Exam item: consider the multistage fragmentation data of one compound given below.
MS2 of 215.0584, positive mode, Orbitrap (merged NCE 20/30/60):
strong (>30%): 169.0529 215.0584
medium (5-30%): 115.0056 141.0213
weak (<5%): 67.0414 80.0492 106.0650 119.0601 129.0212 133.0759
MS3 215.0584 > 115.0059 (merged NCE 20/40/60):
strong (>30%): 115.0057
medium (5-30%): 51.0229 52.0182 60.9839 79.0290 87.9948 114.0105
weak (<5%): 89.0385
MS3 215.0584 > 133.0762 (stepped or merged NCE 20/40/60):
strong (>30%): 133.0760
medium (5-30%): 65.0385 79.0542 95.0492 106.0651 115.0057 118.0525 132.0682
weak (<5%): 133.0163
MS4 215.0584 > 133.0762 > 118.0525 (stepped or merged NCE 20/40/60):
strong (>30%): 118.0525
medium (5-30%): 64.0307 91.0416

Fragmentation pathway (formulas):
C9H12ClN2O2+ -(C5H8O2)-> C4H4ClN2+
C9H12ClN2O2+ -(CH3ClO2)-> C8H9N2+ -(CH3)-> C7H6N2+
{"adduct": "[M+H]+", "formula": "C9H11ClN2O2", "smiles": "Clc1cn(C(C)C(=O)O)nc1C1CC1"}
